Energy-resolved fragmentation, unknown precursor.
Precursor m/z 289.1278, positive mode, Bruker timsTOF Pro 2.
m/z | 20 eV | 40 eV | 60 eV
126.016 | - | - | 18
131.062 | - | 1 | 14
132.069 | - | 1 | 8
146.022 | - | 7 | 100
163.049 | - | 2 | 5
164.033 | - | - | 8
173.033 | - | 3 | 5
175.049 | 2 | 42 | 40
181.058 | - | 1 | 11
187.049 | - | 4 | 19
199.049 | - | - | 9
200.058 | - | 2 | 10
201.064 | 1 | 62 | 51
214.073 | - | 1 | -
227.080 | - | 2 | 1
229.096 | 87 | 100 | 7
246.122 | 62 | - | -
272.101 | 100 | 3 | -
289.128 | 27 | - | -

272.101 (C12H13F3N3O+) is most intense at low collision energy but is overtaken by 146.022 (C6H3F3N+) at high collision energy.
Precursor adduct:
[M+H]+
Major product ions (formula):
272.101 C12H13F3N3O+, 246.122 C11H15F3N3+, 229.096 C11H12F3N2+, 201.064 C9H8F3N2+, 187.049 C8H6F3N2+, 175.049 C7H6F3N2+, 146.022 C6H3F3N+
Formula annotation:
C12H15F3N4O
SMILES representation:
FC(F)(F)c1ccc(NC2CCCN(C(N)=O)C2)nc1
